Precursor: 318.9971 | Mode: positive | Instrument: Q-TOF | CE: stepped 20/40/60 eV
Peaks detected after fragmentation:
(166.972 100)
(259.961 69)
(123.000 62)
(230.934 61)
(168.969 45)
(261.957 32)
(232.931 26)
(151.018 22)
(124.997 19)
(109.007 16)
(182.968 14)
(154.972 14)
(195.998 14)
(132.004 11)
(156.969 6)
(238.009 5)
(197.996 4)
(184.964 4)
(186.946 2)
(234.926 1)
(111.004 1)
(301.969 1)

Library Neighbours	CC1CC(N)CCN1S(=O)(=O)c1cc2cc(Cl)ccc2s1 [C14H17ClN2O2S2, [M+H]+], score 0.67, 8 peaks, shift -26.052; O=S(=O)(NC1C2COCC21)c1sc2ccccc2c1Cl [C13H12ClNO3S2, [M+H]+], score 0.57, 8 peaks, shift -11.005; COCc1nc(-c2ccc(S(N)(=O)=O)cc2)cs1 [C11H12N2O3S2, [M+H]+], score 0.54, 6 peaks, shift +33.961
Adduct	[M+H]+
Candidate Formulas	C11H11ClN2O3S2 (-0.4 ppm), C12H6F4N2S2 (-3.2 ppm), C8H10Cl2F2N4OS (-7.0 ppm); 95 CHNOPSFCl formulas within 10 ppm
Formula	C11H11ClN2O3S2
Rdbe	7
Smiles	NC(=O)CCNS(=O)(=O)c1cc2cc(Cl)ccc2s1
Name	3-(5-chloro-1-benzothiophene-2-sulfonamido)propanamide
